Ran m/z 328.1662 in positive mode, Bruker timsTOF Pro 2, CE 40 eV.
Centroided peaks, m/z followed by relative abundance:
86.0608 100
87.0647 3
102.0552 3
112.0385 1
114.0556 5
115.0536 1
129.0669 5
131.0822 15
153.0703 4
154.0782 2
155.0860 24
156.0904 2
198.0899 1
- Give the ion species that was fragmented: [M+H]+
- What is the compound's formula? C18H21N3O3
- Contained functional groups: amide; urea; benzene ring; morpholine
- Assigned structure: NC(=O)C1CN(C(=O)NCCc2cccc3ccccc23)CCO1
- Exam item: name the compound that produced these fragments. N4-[2-(naphthalen-1-yl)ethyl]morpholine-2,4-dicarboxamide
